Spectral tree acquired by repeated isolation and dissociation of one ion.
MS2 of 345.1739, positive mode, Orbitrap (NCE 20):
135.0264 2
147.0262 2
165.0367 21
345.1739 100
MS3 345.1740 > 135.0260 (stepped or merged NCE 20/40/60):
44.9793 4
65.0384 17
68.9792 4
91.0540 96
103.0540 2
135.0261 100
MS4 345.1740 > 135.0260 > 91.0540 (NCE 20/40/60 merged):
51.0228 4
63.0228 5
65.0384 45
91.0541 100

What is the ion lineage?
C18H25N4OS+ -(C10H18N4O)-> C8H7S+ -(CS)-> C7H7+
{"adduct": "[M+H]+", "formula": "C18H24N4OS", "smiles": "CCSc1ccccc1C(=O)N1CCN(c2nccn2CC)CC1"}
